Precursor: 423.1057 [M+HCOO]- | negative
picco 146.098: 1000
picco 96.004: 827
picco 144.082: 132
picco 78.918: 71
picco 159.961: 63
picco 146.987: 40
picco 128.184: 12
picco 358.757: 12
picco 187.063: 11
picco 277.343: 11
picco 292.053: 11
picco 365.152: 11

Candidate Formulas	C18H22N2O3S2 (+0.8 ppm), C10H19Cl2F3N8 (+3.5 ppm), C14H22N2O8S (-5.8 ppm), C10H23N2O11P (+9.4 ppm), C15H23F5OS2 (-9.4 ppm); 148 CHNOPSFCl formulas within 10 ppm
Formula	C18H22N2O3S2
Smiles	CCc1cccc2c1N(S(=O)(=O)c1ccc(CCNC(C)=O)s1)CC2
Name	N-(2-{5-[(7-ethyl-2,3-dihydro-1H-indol-1-yl)sulfonyl]thiophen-2-yl}ethyl)acetamide
Instrument	Bruker timsTOF Pro 2
Collision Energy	60 eV
Ccs	191.4
